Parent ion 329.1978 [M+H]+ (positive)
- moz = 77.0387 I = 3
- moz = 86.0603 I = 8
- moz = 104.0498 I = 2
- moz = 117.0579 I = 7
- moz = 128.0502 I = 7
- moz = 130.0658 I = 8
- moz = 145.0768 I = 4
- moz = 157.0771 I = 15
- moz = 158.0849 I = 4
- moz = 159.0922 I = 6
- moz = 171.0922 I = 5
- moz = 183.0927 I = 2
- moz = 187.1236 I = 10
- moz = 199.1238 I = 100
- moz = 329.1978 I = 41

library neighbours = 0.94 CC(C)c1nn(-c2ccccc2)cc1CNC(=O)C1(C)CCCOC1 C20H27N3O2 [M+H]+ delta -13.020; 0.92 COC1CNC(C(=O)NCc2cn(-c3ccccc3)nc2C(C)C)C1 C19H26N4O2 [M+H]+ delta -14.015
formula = C18H24N4O2
fragments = 199.1238 C13H15N2+, 187.1236 C12H15N2+, 157.0771 C10H9N2+, 128.0502 C9H6N+, 86.0603 C4H8NO+
name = N-{[1-phenyl-3-(propan-2-yl)-1H-pyrazol-4-yl]methyl}morpholine-3-carboxamide
smiles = CC(C)c1nn(-c2ccccc2)cc1CNC(=O)C1COCCN1
instrument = Bruker timsTOF Pro 2
collision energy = 20/40/60 eV combined
ccs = 183.8
